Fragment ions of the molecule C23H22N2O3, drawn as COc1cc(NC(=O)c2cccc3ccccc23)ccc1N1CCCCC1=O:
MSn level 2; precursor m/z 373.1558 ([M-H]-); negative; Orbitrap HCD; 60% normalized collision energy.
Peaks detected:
149.035	21
175.014	30
175.050	13	C9H7N2O2-
231.076	100	C12H11N2O3-
275.081	75	C17H11N2O2-
287.081	80	C18H11N2O2-
302.069	17	C18H10N2O3-
357.124	17	C22H17N2O3-
